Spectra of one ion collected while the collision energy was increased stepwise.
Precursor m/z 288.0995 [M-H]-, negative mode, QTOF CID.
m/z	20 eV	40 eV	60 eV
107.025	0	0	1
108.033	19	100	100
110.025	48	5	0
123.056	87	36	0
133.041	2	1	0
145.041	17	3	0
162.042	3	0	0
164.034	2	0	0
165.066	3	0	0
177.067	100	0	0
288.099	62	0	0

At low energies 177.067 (C9H9N2O2-) dominates the spectrum; 108.033 (C5H4N2O-) does so at high energies.
Suggest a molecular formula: C14H15N3O4
Elucidated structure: COc1ncccc1NC(=O)CCNC(=O)c1ccoc1
